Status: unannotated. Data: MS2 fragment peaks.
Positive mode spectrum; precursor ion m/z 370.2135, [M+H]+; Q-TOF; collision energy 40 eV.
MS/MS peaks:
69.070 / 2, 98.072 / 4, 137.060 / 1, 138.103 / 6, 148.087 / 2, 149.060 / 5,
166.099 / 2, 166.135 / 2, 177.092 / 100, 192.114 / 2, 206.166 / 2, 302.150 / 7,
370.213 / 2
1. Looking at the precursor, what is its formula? C21H28N3O3+
2. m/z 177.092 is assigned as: C11H13O2+
3. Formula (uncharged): C21H27N3O3
4. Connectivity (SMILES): Cc1cc(NC(=O)C(C)(C)c2ccc3c(c2)OCCO3)nn1C(C)C1CC1
